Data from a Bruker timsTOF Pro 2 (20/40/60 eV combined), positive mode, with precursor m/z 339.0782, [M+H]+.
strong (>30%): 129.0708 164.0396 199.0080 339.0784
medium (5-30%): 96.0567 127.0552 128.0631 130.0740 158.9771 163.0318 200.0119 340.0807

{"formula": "C15H16Cl2N4O", "smiles": "CC(NC(=O)C1(c2c(Cl)cccc2Cl)CCC1)c1nc[nH]n1"}
